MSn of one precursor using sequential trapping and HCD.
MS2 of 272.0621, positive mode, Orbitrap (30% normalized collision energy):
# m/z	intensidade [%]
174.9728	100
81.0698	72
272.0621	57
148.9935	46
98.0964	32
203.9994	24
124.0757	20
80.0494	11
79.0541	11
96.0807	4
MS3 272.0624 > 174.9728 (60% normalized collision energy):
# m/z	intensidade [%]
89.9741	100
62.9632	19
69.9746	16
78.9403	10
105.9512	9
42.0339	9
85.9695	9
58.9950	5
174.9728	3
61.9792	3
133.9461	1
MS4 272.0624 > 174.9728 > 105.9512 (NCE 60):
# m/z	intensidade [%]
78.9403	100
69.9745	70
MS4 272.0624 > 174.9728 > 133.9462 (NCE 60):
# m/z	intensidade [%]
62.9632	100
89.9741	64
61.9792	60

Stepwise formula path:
C11H15ClN3OS+ -(C6H11N)-> C5H4ClN2OS+ -(C2H3N)-> C3HClNOS+
{"adduct": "[M+H]+", "formula": "C11H14ClN3OS", "smiles": "Cc1nsc(NC(=O)N2CC3CCCC32)c1Cl"}
